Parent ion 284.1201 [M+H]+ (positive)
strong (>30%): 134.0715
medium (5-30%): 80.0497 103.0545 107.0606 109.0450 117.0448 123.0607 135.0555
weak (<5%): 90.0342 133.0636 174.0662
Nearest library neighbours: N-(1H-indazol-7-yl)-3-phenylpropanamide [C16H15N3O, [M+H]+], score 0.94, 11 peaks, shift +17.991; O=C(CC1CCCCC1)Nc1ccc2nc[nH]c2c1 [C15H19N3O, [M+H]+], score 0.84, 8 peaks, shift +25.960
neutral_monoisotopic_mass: 283.1121
Candidate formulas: C13H15F2N3O2 (-1.4 ppm), C16H14FN3O (+2.6 ppm), C16H17N3S (-5.3 ppm), C12H20ClF2NO2 (-7.9 ppm); 21 CHNOPSFCl formulas within 10 ppm
What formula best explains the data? C16H14FN3O
Precursor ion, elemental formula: C16H15FN3O+
Which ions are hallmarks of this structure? 109.0450 = fluorobenzyl
Determine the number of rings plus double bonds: 11
What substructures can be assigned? amide, benzene ring, pyrazole, aryl fluoride
Molecular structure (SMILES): O=C(CCc1ccccc1F)Nc1cccc2cn[nH]c12
Best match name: 3-(2-fluorophenyl)-N-(1H-indazol-7-yl)propanamide
Which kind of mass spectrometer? Bruker timsTOF Pro 2
Which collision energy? 40 eV
CCS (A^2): 170.8
